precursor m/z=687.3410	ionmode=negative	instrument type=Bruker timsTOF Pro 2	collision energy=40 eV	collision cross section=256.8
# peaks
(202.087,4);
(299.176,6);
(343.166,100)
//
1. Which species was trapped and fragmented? [2M-H]-
2. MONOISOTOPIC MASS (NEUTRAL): 344.1736
3. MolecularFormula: C19H24N2O4
4. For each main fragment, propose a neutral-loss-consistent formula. 343.166 C19H23N2O4-; 299.176 C18H23N2O2-; 202.087 C12H12NO2-
5. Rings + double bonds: 9
6. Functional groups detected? carboxylic acid, amide, lactam, benzene ring
7. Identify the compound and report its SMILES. O=C(NC(Cc1ccccc1)C(=O)O)C1CC(=O)N(C2CCCC2)C1
